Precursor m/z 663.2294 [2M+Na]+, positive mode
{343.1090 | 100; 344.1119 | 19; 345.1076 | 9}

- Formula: C16H20N2O3S
- Instrument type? Bruker timsTOF Pro 2
- Collision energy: 40 eV
- CCS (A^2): 251.0
